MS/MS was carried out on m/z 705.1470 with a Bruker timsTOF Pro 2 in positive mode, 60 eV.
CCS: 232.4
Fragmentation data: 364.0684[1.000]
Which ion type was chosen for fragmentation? [2M+Na]+
Molecular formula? C15H11F4N3O2
